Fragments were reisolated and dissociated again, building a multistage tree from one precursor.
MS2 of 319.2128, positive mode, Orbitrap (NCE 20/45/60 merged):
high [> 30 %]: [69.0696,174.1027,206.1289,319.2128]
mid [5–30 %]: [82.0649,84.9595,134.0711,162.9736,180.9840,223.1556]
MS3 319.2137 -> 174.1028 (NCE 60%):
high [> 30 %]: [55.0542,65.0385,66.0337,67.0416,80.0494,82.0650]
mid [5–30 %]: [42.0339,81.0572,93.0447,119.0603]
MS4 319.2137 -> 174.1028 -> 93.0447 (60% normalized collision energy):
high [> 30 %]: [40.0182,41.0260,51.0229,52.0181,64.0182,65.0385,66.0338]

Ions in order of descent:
C17H27N4O2+ -(C7H15NO2)-> C10H12N3+ -(C5H7N)-> C5H5N2+
ADDUCT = [M+H]+
FORMULA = C17H26N4O2
SMILES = COC1CC(CNC(=O)C2CCCC2)N(c2cc(C)ncn2)C1
